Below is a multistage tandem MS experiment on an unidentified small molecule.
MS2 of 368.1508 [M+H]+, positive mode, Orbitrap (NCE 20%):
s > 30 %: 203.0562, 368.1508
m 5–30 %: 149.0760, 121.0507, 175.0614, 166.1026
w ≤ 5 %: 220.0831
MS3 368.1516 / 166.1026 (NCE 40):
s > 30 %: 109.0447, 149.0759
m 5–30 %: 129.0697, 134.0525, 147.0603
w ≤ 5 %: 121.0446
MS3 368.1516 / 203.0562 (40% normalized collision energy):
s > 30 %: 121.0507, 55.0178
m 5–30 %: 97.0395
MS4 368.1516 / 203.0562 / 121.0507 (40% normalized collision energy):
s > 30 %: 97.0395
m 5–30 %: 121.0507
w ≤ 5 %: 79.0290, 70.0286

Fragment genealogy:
C19H19FN5O2+, minus C9H6N4O2 gives C10H13FN+
C19H19FN5O2+, minus C10H12FN gives C9H7N4O2+, minus C4H2O2 gives C5H5N4+
formula	C19H18FN5O2
smiles	O=C(CCc1nc(-c2ncccn2)no1)N1CCCC1c1cccc(F)c1
